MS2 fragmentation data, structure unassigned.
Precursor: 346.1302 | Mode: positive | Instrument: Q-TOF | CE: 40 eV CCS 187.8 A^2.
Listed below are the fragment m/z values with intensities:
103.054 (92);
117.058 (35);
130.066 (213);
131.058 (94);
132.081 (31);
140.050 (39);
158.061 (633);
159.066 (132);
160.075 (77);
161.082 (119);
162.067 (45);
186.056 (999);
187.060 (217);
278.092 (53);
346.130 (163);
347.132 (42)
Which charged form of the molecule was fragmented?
[M+H]+
Which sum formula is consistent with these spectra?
C19H15N5O2
Present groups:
amide; pyridine; furan; pyrazole
SMILES:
Cc1nc(-c2ccco2)ccc1C(=O)Nc1ccc(-n2cccn2)nc1
